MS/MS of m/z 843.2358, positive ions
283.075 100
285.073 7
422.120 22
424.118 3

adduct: [2M+H]+
formula: C19H23N3O4S2
groups: amide, sulfonamide, thioether, benzene ring
smiles: CSc1ccccc1NC(=O)CN(C)C(=O)c1cccc(S(=O)(=O)N(C)C)c1
instrument: Bruker timsTOF Pro 2
collision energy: 20 eV
ccs: 282.3
